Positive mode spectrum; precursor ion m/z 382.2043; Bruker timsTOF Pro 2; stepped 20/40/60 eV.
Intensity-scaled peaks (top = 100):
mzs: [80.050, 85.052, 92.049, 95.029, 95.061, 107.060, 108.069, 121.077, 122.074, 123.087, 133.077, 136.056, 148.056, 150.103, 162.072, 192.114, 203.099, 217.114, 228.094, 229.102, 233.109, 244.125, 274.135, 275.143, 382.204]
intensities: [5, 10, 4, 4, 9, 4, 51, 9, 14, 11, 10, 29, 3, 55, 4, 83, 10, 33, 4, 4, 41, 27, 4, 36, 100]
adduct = [M+H]+
neutral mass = 381.1965
precursor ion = C21H25FN5O+
fragments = 244.125 C14H15FN3+; 233.109 C13H14FN2O+; 217.114 C13H14FN2+; 203.099 C12H12FN2+; 192.114 C10H14N3O+; 121.077 C7H9N2+; 95.061 C5H7N2+; 80.050 C5H6N+
formula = C21H24FN5O
rdbe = 12
groups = tertiary amine, benzene ring, morpholine, pyrazole, pyrimidine, aryl fluoride
smiles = Cc1cc(CN2CCOCC2c2c(C)nn(-c3ccccc3F)c2C)ncn1
